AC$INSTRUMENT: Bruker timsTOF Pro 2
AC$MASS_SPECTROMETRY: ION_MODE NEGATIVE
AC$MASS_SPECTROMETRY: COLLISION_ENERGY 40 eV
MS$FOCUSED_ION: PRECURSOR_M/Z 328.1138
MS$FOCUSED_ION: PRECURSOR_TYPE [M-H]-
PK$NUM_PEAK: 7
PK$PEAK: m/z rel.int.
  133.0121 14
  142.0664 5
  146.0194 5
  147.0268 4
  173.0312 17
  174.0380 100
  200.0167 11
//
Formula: C17H19N3O2S
Name: N,N-dimethyl-1-[2-(4-phenyl-1,3-thiazol-2-yl)acetamido]cyclopropane-1-carboxamide
Smiles: CN(C)C(=O)C1(NC(=O)Cc2nc(-c3ccccc3)cs2)CC1
